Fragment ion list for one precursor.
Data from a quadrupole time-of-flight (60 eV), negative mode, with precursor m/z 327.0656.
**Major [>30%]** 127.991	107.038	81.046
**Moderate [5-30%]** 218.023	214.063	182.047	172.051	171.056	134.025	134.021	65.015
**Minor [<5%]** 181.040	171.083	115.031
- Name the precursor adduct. [M-H]-
- Assigned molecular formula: C16H13ClN4O2
- Compound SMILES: Cn1cc(C(=O)Nc2ccc(Oc3ccc(Cl)cn3)cc2)cn1
